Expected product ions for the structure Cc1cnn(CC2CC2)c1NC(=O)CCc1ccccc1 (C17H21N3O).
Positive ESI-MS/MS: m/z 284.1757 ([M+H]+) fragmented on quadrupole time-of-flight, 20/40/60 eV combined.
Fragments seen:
98.0717 ... 999 <C4H8N3+>; 230.1294 ... 985 <C13H16N3O+>; 284.1761 ... 795 <C17H22N3O+>; 152.1188 ... 376 <C8H14N3+>; 105.0703 ... 273 <C8H9+>; 212.1188 ... 216 <C13H14N3+>; 110.0716 ... 211 <C5H8N3+>; 91.0545 ... 193 <C7H7+>; 81.0448 ... 107 <C4H5N2+>; 115.0545 ... 82 <C9H7+>;
242.1294 ... 66 <C14H16N3O+>; 266.1647 ... 57 <C17H20N3+>; 117.0703 ... 55 <C9H9+>; 124.0873 ... 51 <C6H10N3+>; 103.0547 ... 47 <C8H7+>; 77.0386 ... 45 <C6H5+>; 79.0543 ... 41 <C6H7+>; 96.0558 ... 36 <C4H6N3+>
Ion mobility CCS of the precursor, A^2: 167.4
